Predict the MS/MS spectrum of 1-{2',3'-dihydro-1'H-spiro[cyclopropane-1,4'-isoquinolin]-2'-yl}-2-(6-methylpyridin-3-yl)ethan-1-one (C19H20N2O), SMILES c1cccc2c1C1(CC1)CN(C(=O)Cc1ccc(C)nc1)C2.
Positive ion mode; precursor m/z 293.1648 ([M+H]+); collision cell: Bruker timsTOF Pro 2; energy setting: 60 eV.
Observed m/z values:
peak_list <- data.frame(mz = c(107.0734, 106.0656, 134.0605, 108.0807, 92.0499, 79.0545, 77.0391, 128.0624, 143.0737, 130.0661, 80.0499, 115.0545, 91.0544, 91.0422, 78.0341, 158.0963, 81.0700, 127.0553),
  intensity = c(100, 77, 42, 27, 23, 21, 19, 11, 10, 8, 5, 3, 3, 3, 3, 3, 2, 2))
Collision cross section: 176.7
